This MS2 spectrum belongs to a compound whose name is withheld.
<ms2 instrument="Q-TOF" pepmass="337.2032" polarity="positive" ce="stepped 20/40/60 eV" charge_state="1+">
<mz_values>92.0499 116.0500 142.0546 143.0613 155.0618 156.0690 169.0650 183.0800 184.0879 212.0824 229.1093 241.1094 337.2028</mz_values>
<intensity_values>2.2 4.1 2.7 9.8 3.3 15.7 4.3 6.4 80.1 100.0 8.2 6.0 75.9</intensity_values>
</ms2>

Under [M+H]+, neutral M equals 337.2032 - 1.0073 = 336.1959 Da.
Mass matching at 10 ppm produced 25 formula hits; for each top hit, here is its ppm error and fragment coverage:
C20H24N4O +2.7 ppm, 99%
C10H22F2N10O +3.9 ppm, 92%
C13H21FN10 +7.3 ppm, 99%
Candidates C20H24N4O and C13H21FN10 share identical fragment coverage; final call C20H24N4O (+2.7 ppm, RDBE 11).
Assign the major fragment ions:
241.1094 C13H13N4O+, loss of C7H12
229.1093 C12H13N4O+, loss of C8H12
212.0824 C12H10N3O+, loss of C8H15N
184.0879 C11H10N3+, loss of C9H15NO
183.0800 C13H11O+, loss of C7H14N4
156.0690 C10H8N2+, loss of C10H17N2O
143.0613 C9H7N2+, loss of C11H18N2O
Structural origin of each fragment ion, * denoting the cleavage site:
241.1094 *CN(*)C(=O)c1cccc(Nc2ccc(C)nn2)c1
229.1093 *N(*)C(=O)c1cccc(Nc2ccc(C)nn2)c1
212.0824 *C(=O)c1cccc(Nc2ccc(C)nn2)c1
184.0879 *c1cccc(Nc2ccc(C)nn2)c1
Result: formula C20H24N4O, SMILES c1cc(Nc2ccc(C)nn2)cc(C(=O)N2CCC2C2CCCC2)c1
Any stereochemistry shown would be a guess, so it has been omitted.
